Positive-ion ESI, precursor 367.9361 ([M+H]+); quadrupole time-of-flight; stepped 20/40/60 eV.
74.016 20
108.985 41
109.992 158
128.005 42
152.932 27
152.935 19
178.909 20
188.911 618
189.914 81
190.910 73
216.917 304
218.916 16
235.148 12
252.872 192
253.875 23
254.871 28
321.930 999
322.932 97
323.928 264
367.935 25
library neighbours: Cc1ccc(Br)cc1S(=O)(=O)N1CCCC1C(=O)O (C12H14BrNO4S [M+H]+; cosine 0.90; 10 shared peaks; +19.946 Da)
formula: C11H11BrClNO4S
fragments: 321.930 C10H10BrClNO2S+; 252.872 C6H3BrClO2S+; 188.911 C6H3BrCl+; 109.992 CH4NO3S+; 108.985 C6H2Cl+
smiles: O=C(O)C1CCCN1S(=O)(=O)c1cccc(Br)c1Cl
